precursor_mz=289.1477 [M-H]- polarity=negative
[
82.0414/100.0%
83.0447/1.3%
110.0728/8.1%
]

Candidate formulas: C7H21ClF2N8 (+1.4 ppm), C15H19FN4O (+2.4 ppm), C12H23FN4OS (-9.3 ppm); 17 CHNOPSFCl formulas within 10 ppm
Which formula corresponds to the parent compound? C15H19FN4O
Looking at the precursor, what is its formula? C15H18FN4O-
What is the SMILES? CCn1nccc1NC(=O)NC(C)c1ccc(C)c(F)c1
Instrument: Bruker timsTOF Pro 2
Which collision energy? 40 eV
CCS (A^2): 175.0
